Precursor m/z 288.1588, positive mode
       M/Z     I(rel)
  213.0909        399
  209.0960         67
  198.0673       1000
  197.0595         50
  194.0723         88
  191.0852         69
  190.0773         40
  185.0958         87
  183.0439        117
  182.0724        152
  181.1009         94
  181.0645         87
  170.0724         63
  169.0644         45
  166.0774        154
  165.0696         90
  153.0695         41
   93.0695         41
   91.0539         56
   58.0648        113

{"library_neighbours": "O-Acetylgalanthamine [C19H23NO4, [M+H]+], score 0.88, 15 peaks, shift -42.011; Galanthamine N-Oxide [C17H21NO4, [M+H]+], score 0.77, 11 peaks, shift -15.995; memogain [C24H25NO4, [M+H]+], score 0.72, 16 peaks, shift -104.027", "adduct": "[M+H]+", "formula": "C17H21NO3", "precursor_ion": "C17H22NO3+", "class": "Galanthamine-type amaryllidaceae alkaloids", "np_class": "Alkaloids > Tyrosine alkaloids", "name": "Epigalantamine", "smiles": "c1cc2c3c(c1OC)OC1CC(O)C=CC31CCN(C)C2", "main_family": "Amaryllidaceae", "instrument": "Orbitrap ID-X", "collision_energy": "NCE 60%"}
